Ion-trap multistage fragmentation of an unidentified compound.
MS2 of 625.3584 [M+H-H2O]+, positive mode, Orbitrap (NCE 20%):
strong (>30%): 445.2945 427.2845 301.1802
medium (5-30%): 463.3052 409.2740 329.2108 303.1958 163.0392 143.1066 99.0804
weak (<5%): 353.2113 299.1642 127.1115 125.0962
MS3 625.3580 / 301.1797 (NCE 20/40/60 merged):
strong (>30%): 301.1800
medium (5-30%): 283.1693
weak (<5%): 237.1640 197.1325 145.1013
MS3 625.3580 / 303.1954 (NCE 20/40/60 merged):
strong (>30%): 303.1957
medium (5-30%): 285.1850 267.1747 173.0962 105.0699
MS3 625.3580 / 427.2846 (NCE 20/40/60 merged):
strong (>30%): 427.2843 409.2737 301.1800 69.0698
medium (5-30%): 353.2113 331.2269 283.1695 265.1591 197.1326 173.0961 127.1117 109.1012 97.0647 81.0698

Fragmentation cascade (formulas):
C33H53O11+, minus C14H28O8 gives C19H25O3+
C33H53O11+, minus C14H26O8 gives C19H27O3+
C33H53O11+, minus C6H14O7 gives C27H39O4+
{"formula": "C33H54O12", "class": "Steroids and steroid derivatives / Bile acids, alcohols and derivatives", "smiles": "CC(C)(CCC(O)C(C)(O)C1CCC2(O)C3=CC(=O)C4CC(O)C(O)CC4(C)C3CCC12C)OC1OC(CO)C(O)C(O)C1O", "reported_from": "Rhaponticum carthamoides, Pfaffia iresinoides"}
